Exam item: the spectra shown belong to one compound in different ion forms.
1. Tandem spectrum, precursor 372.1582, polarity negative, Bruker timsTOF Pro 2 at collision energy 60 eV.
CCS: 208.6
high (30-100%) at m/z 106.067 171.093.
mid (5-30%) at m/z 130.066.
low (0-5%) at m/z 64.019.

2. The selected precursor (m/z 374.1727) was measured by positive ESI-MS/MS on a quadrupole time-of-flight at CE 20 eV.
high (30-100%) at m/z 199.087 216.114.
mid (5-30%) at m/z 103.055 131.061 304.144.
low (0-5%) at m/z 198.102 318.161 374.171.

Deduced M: 373.1655 from 372.1582 as [M-H]-; 373.1654 from 374.1727 as [M+H]+.
- What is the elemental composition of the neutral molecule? C20H19N7O
- Fragment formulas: from the [M+H]+ precursor, 304.144 C19H18N3O+, 216.114 C12H14N3O+, 199.087 C12H11N2O+, 198.102 C12H12N3+
- Molecular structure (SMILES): Cc1ccc(-n2nc(C(=O)NC(c3ccccc3)c3nnn[nH]3)cc2C)cc1
